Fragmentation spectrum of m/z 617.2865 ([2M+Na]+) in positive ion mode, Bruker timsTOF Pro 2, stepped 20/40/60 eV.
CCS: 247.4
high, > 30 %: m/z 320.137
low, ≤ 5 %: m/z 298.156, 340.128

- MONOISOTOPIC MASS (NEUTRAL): 297.1477
- Identify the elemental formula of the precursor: C34H38N6NaO4+
- Annotated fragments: 320.137 C17H19N3NaO2+
- Which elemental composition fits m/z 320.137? C17H19N3NaO2+
- MolecularFormula: C17H19N3O2
- What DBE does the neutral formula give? 10
- Substructures: amide, benzene ring
- Proposed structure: Cc1nn(C)c(=O)c(C(=O)N2CC(C)c3ccccc32)c1C
- State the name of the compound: 2,5,6-trimethyl-4-(3-methyl-2,3-dihydro-1H-indole-1-carbonyl)-2,3-dihydropyridazin-3-one
